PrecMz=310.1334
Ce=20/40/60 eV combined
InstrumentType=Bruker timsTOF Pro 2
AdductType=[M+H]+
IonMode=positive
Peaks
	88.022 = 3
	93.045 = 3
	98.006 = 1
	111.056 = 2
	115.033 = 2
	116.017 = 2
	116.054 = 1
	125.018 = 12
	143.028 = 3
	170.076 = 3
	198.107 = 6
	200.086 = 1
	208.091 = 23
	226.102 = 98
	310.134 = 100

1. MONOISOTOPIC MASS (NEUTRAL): 309.1259
2. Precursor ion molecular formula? C13H20N5O2S+
3. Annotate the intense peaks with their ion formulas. 226.102 C10H16N3OS+; 208.091 C10H14N3S+; 198.107 C9H16N3S+; 170.076 C7H12N3S+; 125.018 C5H5N2S+
4. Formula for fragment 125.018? C5H5N2S+
5. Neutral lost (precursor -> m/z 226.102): C3H4N2O
6. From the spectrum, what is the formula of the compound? C13H19N5O2S
7. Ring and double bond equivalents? 7
8. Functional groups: alcohol; aniline nitrogen; pyrrolidine
9. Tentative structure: Cc1nnc(C2CC(O)CN2c2nc(C(C)(C)C)ns2)o1
